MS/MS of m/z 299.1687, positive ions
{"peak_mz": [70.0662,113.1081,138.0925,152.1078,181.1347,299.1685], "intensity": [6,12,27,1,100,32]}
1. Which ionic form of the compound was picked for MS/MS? [M+H]+
2. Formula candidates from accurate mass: C9H18N10O2 (0.0 ppm), C14H20F2N4O (+3.0 ppm), C13H25ClF2N2O (-3.1 ppm), C14H23FN4S (-4.4 ppm), C15H29Cl2F (-5.4 ppm); 22 CHNOPSFCl formulas within 10 ppm
3. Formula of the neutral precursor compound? C14H20F2N4O
4. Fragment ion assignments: 181.1347 C10H17N2O+; 138.0925 C8H12NO+; 113.1081 C6H13N2+; 70.0662 C4H8N+
5. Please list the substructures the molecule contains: amide; tertiary amine; piperidine; imidazole
6. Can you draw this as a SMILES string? O=C(NC1CCN(Cc2nccn2C(F)F)CC1)C1CC1
7. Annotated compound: N-(1-{[1-(difluoromethyl)-1H-imidazol-2-yl]methyl}piperidin-4-yl)cyclopropanecarboxamide
8. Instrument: Bruker timsTOF Pro 2
9. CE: stepped 20/40/60 eV
10. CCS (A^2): 166.0
